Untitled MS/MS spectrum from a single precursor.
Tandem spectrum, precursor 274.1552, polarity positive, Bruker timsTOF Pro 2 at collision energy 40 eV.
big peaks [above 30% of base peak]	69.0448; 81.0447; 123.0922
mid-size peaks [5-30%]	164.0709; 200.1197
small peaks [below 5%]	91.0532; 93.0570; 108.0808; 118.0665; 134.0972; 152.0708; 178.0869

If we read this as [M+H]+, the neutral should be 274.1552 - 1.0073 = 273.1479 Da.
Elemental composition C15H19N3O2 (+0.7 ppm, RDBE 8), picked from 13 formulas within 10 ppm.
Main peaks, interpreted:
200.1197 C12H14N3+, loss of C3H6O2 (methyl acetate or propionic acid)
178.0869 C10H12NO2+, loss of C5H8N2
164.0709 C9H10NO2+, loss of C6H10N2
123.0922 C7H11N2+, loss of C8H9NO2
81.0447 C4H5N2+, loss of C11H15NO2
69.0448 C3H5N2+, loss of C12H15NO2
Assign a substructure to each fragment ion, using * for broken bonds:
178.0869 *C(C)Nc1cc(C)cc(C(=O)O)c1
123.0922 *C(C)CCn1cccn1
81.0447 *Cn1cccn1
69.0448 *n1cccn1
ID: Cc1cc(NC(C)CCn2cccn2)cc(C(=O)O)c1  FORMULA: C15H19N3O2
